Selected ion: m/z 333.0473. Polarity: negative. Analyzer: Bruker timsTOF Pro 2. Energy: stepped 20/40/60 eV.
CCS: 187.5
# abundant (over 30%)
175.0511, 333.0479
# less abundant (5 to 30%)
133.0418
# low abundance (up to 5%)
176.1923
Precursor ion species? [M-H]-
Which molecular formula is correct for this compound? C16H15ClN2O2S
Determine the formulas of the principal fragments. 175.0511 C9H7N2O2-
Give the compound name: 2-chloro-N-(3-acetamidophenyl)-5-(methylsulfanyl)benzamide
Structure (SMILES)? CSc1ccc(Cl)c(C(=O)Nc2cccc(NC(C)=O)c2)c1
